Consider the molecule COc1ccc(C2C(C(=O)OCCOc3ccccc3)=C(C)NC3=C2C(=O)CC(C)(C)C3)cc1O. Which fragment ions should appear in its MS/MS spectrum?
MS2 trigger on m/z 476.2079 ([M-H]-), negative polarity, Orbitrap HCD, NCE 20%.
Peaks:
+++, over 30% at m/z 93.0339; 476.2077.
++, 5 to 30% at m/z 338.1398; 382.1656.
+, up to 5% at m/z 337.1315.
